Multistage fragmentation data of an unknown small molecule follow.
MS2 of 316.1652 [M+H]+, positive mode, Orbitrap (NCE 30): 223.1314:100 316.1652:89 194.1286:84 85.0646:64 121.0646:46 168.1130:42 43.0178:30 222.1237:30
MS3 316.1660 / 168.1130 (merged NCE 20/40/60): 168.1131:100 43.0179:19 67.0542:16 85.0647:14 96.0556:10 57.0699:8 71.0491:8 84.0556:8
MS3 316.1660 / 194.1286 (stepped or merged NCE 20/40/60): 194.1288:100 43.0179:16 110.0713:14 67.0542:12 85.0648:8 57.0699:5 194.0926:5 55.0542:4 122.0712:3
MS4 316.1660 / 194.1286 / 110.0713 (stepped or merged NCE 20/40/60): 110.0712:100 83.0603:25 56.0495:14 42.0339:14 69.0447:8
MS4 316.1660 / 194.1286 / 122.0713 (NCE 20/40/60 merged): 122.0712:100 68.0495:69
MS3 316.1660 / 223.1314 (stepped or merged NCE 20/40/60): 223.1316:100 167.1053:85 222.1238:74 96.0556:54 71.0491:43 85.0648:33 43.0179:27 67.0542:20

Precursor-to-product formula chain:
C17H22N3O3+, minus C9H8O2 gives C8H14N3O+
C17H22N3O3+, minus C7H6O2 gives C10H16N3O+, minus C5H8O gives C5H8N3+
C17H22N3O3+, minus C7H6O2 gives C10H16N3O+, minus C4H8O gives C6H8N3+
C17H22N3O3+, minus C6H5O gives C11H17N3O2+
- Give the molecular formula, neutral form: C17H21N3O3
- Top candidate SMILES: CC(Oc1ccccc1)C(=O)Nc1cnn(CC2CCCO2)c1
